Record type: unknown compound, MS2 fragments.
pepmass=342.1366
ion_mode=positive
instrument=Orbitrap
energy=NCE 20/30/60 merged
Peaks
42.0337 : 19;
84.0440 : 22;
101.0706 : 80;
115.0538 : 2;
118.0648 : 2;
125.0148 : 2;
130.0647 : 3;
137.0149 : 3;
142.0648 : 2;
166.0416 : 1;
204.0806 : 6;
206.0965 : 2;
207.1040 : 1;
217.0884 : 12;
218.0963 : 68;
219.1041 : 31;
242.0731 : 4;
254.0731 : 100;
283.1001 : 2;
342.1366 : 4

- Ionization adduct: [M+H]+
- The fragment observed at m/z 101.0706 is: C4H9N2O+
- Which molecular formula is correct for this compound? C19H20ClN3O
- How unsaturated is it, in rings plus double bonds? 11
- 2D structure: NC(=O)CCNCC(c1ccccc1Cl)c1c[nH]c2ccccc12
